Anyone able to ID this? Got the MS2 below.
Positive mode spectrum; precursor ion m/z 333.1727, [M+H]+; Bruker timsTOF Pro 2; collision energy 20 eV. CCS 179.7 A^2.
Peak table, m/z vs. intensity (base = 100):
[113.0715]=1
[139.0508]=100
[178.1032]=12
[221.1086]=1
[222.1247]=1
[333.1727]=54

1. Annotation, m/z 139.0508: C6H7N2O2+
2. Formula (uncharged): C17H21FN4O2
3. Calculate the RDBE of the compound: 9
4. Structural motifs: amide; methoxy; aniline nitrogen; benzene ring; piperidine; pyrazole; aryl fluoride
5. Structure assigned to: N-[1-(3-fluorophenyl)piperidin-3-yl]-5-methoxy-1-methyl-1H-pyrazole-4-carboxamide
6. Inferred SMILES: COc1c(C(=O)NC2CCCN(c3cccc(F)c3)C2)cnn1C
